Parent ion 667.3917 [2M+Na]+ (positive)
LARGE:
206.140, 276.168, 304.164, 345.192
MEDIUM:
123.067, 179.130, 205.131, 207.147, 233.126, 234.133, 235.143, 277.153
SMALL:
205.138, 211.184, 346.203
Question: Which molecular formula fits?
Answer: C16H26N4O3
Question: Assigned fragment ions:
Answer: 235.143 C11H20N2NaO2+; 233.126 C11H18N2NaO2+; 207.147 C10H20N2NaO+; 205.131 C10H18N2NaO+; 179.130 C9H15N4+
Question: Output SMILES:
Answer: Cc1noc(C)c1NC(=O)N1CCCC(CNC(=O)C(C)C)C1
Question: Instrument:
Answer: Bruker timsTOF Pro 2
Question: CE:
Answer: 60 eV
Question: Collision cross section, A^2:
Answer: 244.2
